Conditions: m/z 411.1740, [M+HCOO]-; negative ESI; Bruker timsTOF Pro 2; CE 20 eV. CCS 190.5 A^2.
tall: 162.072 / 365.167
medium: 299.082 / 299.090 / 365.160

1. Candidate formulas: C19H24F2N2O3 (+0.8 ppm), C13H26N4O8 (+2.0 ppm), C16H31ClN2O3S (+3.8 ppm), C14H24F6N2O2 (+4.4 ppm), C21H31ClOS (-7.1 ppm); 59 CHNOPSFCl formulas within 10 ppm
2. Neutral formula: C19H24F2N2O3
3. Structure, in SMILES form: CC1OCCC12CN(C(=O)NCC1(c3ccc(F)cc3F)CC1)CCO2
